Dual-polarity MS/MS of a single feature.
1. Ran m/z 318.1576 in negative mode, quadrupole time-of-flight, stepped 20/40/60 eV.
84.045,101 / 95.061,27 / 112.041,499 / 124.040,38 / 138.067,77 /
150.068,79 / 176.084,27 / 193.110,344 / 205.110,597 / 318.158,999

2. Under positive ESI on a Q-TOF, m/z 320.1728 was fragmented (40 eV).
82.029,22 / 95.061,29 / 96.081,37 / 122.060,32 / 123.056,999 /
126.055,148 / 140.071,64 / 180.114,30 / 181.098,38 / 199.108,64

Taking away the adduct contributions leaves 319.1649 from 318.1576 as [M-H]-; 319.1655 from 320.1728 as [M+H]+.
Empirical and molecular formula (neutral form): C15H21N5O3
What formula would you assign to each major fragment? from the [M+H]+ precursor, 181.098 C9H13N2O2+, 140.071 C7H10NO2+, 126.055 C6H8NO2+, 123.056 C6H7N2O+, 96.081 C6H10N+
Connectivity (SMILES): c1(C)nc(C(=O)N2CC(N3CC(C(=O)NC)CC3=O)C2)c(C)[nH]1
